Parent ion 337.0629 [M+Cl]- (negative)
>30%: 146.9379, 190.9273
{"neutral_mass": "302.0934", "formula": "C15H15ClN4O", "precursor_ion": "C15H15Cl2N4O-", "instrument": "Orbitrap ID-X", "collision_energy": "NCE 15"}
